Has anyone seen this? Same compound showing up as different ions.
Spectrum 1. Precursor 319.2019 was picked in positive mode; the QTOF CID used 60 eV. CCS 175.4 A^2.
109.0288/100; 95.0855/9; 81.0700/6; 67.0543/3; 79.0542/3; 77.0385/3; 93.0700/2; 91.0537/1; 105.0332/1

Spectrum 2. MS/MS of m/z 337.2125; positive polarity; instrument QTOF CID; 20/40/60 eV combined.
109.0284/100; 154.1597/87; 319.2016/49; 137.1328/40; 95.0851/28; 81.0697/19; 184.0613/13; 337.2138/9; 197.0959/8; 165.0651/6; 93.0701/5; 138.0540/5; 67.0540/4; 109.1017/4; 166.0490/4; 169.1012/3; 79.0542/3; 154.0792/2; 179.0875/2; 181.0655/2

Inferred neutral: 336.2052 from 319.2019 as [M+H-H2O]+; 336.2052 from 337.2125 as [M+H]+
What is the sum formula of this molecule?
C18H28N2O4
Fragment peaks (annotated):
from the [M+H-H2O]+ precursor, 109.0288 C6H5O2+; 95.0855 C7H11+; 81.0700 C6H9+; 79.0542 C6H7+; 67.0543 C5H7+
Structure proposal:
Cc1occc1C(=O)NCC(=O)NC1(CO)CC(C)CC(C)(C)C1
